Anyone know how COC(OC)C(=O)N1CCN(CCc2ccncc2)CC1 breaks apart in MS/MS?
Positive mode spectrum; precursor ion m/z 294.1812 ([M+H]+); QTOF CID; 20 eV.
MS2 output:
(201.1240, 100)
(169.0975, 59)
(75.0447, 9)
(234.1607, 5)
